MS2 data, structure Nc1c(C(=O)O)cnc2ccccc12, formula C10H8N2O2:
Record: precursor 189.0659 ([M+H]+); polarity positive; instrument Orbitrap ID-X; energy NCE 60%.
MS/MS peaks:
89.038 6
116.049 19
119.049 2
120.044 4
128.049 100
129.045 30
130.040 6
134.060 2
143.060 3
171.055 23
